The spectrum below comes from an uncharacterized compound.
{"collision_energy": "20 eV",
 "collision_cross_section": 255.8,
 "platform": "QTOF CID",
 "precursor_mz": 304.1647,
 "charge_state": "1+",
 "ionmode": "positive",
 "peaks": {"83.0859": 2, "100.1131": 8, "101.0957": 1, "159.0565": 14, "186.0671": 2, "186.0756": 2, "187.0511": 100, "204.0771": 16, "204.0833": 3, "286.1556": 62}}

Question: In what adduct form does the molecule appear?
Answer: [M+H]+
Question: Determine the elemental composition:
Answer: C16H21N3O3
Question: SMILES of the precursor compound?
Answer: CC(C)(O)C(C)(C)NC(=O)Cn1ncc2ccccc2c1=O
